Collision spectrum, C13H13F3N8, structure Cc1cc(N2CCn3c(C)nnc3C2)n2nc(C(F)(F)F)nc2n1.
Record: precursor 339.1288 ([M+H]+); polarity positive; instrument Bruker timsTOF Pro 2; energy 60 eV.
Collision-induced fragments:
high | 177.039
mid | 96.057 [C4H6N3+] / 102.016 / 129.027 / 157.033 / 197.065 / 217.070 / 224.075 [C9H8F2N5+] / 244.081 [C9H9F3N5+]
low | 97.065 [C4H7N3+] / 107.062 [C6H7N2+] / 115.012 / 120.060 / 122.072 [C6H8N3+] / 204.068 / 218.068 [C7H7F3N5+]
Ion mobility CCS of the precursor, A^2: 171.0
